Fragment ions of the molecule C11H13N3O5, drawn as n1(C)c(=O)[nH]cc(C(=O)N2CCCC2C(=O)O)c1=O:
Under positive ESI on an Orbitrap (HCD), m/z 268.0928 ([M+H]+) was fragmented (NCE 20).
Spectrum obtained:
> 30 %	70.0648,116.0702
5–30 %	171.0398,222.0873
≤ 5 %	250.0822,268.0928
